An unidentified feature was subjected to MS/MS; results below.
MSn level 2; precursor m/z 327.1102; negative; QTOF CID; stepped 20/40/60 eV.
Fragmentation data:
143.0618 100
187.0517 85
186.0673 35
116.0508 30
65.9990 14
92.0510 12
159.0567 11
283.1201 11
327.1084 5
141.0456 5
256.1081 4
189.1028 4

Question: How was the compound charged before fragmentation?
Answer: [M-H]-
Question: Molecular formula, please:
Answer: C16H16N4O4
Question: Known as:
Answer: 5-[(1-methyl-5-oxopyrrolidin-3-yl)carbamoyl]-1-phenyl-1H-pyrazole-3-carboxylic acid
Question: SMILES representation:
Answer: CN1CC(NC(=O)c2cc(C(=O)O)nn2-c2ccccc2)CC1=O
